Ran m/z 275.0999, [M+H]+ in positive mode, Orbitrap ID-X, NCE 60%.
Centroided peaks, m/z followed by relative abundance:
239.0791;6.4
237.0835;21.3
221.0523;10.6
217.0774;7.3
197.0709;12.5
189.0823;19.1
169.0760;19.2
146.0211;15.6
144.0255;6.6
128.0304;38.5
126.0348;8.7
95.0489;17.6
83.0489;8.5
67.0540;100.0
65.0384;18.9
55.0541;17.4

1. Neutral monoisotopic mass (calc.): 274.0929
2. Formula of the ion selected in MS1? C12H14F3N2O2+
3. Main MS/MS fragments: 237.0835 C12H11F2N2O+; 189.0823 C11H10FN2+; 169.0760 C11H9N2+; 128.0304 C6H4F2N+; 95.0489 C6H7O+; 67.0540 C5H7+; 65.0384 C5H5+; 55.0541 C4H7+
4. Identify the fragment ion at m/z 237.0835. C12H11F2N2O+
5. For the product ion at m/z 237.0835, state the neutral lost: FH3O
6. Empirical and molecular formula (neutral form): C12H13F3N2O2
7. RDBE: 6
8. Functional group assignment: carboxylic acid, aniline nitrogen, pyridine, pyrrolidine, trifluoromethyl
9. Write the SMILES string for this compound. CC1CN(c2ncccc2C(F)(F)F)CC1C(=O)O
